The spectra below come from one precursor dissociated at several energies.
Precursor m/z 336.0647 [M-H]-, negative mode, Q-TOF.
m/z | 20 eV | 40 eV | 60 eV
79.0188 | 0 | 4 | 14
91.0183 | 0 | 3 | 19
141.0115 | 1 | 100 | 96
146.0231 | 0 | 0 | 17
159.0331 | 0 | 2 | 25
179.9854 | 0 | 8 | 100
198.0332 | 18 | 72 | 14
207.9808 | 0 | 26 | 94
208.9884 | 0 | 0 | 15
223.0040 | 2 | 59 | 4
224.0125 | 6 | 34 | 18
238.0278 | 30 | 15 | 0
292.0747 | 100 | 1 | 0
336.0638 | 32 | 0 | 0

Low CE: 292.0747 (C15H15ClNO3-) most intense. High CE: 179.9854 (C8H3ClNO2-) most intense.
{"fragments": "292.0747 C15H15ClNO3-, 198.0332 C9H9ClNO2-, 179.9854 C8H3ClNO2-, 159.0331 C9H5NO2-, 141.0115 C7H6ClO-, 91.0183 C6H3O-, 79.0188 C5H3O-", "formula": "C16H16ClNO5", "smiles": "COc1cc(C(=O)N(C)Cc2cc(C(=O)O)c(C)o2)ccc1Cl"}
